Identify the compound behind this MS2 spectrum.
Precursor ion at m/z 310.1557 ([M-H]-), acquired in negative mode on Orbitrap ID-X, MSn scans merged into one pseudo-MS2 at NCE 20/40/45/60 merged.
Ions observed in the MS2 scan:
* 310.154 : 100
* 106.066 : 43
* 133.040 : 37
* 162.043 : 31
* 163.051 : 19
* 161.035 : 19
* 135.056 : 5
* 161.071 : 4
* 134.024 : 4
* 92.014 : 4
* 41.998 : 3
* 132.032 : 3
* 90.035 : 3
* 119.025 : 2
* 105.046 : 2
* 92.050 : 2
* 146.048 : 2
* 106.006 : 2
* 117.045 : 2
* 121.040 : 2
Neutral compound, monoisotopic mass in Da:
311.1634
PRECURSOR_FORMULA:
C18H20N3O2-
Write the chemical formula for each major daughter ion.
163.051 C8H7N2O2-, 162.043 C8H6N2O2-, 161.035 C8H5N2O2-, 133.040 C7H5N2O-, 106.066 C7H8N-
Determine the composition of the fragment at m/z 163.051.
C8H7N2O2-
Mass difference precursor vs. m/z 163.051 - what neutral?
C10H13N
Which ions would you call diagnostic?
41.998 = cyanate
Best-fit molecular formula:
C18H21N3O2
How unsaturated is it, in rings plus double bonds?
10
Functional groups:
lactam; aniline nitrogen; benzene ring
What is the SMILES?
CN(CCCNc1cccc2c1NC(=O)CO2)c1ccccc1
